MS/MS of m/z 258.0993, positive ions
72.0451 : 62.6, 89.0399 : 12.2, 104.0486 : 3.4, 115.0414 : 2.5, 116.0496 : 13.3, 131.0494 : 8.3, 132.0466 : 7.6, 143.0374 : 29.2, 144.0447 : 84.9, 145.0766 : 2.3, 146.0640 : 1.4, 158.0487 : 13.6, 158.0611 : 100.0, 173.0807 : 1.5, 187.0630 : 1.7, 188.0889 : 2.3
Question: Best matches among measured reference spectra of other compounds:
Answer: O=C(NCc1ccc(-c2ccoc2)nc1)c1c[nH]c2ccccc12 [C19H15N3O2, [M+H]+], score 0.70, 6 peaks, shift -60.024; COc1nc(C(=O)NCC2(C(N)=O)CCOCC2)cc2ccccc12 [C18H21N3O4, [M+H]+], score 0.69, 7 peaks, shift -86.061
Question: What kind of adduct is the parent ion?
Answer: [M+H]+
Question: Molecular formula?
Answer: C12H11N5O2
Question: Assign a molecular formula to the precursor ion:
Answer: C12H12N5O2+
Question: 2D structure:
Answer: CNC(=O)Cn1nnc(-c2cc3ccccc3o2)n1
Question: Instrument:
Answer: Bruker timsTOF Pro 2
Question: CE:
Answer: 40 eV
Question: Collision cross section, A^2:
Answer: 159.0
